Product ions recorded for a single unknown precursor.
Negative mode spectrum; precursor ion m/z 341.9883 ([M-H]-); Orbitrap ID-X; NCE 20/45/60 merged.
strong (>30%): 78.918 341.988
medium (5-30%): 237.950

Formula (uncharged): C15H10BrN3O2. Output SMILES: O=C(Nc1cc(-c2ccccn2)no1)c1ccccc1Br. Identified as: 2-BROMO-N-[3-(PYRIDIN-2-YL)-1,2-OXAZOL-5-YL]BENZAMIDE.
